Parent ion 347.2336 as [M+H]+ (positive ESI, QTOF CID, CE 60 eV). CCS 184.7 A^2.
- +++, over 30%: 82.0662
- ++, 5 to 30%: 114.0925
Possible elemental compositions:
C20H30N2O3 (+2.0 ppm), C18H35O4P (-2.8 ppm), C10H28F2N8O3 (+3.1 ppm), C18H27FN6 (-5.2 ppm), C17H34N2O3S (-7.8 ppm); 20 CHNOPSFCl formulas within 10 ppm
Formula:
C20H30N2O3
Molecular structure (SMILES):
COC1CC(C(=O)N2CCC(CO)(Cc3ccccc3)CC2)N(C)C1
Compound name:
{4-benzyl-1-[(2S,4S)-4-methoxy-1-methylpyrrolidine-2-carbonyl]piperidin-4-yl}methanol
